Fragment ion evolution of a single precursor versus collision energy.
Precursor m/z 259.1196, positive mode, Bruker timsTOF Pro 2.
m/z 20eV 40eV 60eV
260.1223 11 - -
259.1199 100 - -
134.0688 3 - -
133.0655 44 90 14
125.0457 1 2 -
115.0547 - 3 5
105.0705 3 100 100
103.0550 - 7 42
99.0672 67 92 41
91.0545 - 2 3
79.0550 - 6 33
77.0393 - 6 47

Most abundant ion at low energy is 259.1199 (C13H15N4O2+); at high energy it is 105.0705 (C8H9+).
adduct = [M+H]+
fragments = 133.0655 C9H9O+; 105.0705 C8H9+; 103.0550 C8H7+; 99.0672 C3H7N4+; 79.0550 C6H7+; 77.0393 C6H5+
formula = C13H14N4O2
smiles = Cn1ncnc1NC(=O)C1CCOc2ccccc21
